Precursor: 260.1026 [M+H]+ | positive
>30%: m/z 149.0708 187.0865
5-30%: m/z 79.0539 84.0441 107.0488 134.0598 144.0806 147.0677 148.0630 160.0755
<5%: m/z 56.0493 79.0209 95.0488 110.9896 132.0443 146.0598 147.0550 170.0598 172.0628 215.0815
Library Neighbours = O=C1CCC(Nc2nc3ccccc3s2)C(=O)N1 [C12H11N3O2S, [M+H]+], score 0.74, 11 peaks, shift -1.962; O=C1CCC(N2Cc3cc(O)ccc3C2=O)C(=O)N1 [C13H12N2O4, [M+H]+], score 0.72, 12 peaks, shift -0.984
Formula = C13H13N3O3
Fragments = 187.0865 C11H11N2O+; 149.0708 C8H9N2O+; 84.0441 C4H6NO+
Smiles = Cc1ccc2oc(NC3CCC(=O)NC3=O)nc2c1
Instrument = Orbitrap ID-X
Collision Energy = NCE 60
